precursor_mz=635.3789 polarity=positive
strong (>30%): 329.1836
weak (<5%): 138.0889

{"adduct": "[2M+Na]+", "formula": "C17H26N2O3", "fragments": "329.1836 C17H26N2NaO3+, 138.0889 C6H13NNaO+", "smiles": "CCOc1ccc(CNC(=O)NCC2CCCC2O)cc1C", "instrument": "Bruker timsTOF Pro 2", "collision_energy": "60 eV", "ccs": "251.3"}
